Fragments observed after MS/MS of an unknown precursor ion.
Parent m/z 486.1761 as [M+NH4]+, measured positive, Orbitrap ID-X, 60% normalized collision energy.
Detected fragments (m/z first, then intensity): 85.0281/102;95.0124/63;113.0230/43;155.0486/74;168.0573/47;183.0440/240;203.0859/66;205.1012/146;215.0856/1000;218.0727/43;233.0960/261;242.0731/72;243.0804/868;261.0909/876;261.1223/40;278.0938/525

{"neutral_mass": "468.1420", "precursor_ion": "C25H28NO9+", "fragments": "278.0938 C18H14O3+; 261.0909 C18H13O2+; 243.0804 C18H11O+; 242.0731 C18H10O+; 233.0960 C17H13O+; 215.0856 C17H11+; 183.0440 C12H7O2+; 85.0281 C4H5O2+", "formula": "C25H24O9", "rdbe": "14", "class": "Terphenyls", "groups": "carboxylic acid; phenol; alcohol; methoxy; glycoside; benzene ring", "name": "Echoside B", "smiles": "C1(Oc2cc(-c3ccccc3)c(OC)c(O)c2-c2ccccc2)OC(C(=O)O)C(O)C(O)C1O", "main_genus": "Streptomyces"}
